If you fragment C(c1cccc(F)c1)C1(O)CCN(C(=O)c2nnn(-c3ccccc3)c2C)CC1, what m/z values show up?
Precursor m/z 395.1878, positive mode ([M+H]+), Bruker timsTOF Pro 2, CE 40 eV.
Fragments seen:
30-100%: 160.0761, 118.0655, 186.0665, 158.0604, 130.0656, 109.0453, 147.0608 | 5-30%: 132.0812, 215.0929, 190.1027, 175.0919, 77.0387, 117.0582, 133.0449 | 0-5%: 103.0547
Ion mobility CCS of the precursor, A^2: 200.2
